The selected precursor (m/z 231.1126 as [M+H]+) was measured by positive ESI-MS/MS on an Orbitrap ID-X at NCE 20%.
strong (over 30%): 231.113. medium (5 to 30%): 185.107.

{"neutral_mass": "230.1055", "formula": "C13H14N2O2", "fragments": "185.107 C12H13N2+", "smiles": "Cc1nn(-c2ccccc2)c(C)c1CC(=O)O"}
